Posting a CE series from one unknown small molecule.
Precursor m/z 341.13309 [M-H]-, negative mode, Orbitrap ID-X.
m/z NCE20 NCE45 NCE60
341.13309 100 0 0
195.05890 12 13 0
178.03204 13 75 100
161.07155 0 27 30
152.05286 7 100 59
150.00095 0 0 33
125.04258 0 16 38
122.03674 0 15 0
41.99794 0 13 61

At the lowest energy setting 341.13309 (C19H21N2O2S-) is the base peak; at the highest, 178.03204 (C9H8NOS-) is.
{"fragments": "195.05890 C9H11N2OS-; 178.03204 C9H8NOS-; 152.05286 C8H10NS-; 150.00095 C7H4NOS-; 41.99794 CNO-", "formula": "C19H22N2O2S", "smiles": "CCC(C(=O)Nc1sc2c(c1C(N)=O)CCCC2)c1ccccc1"}
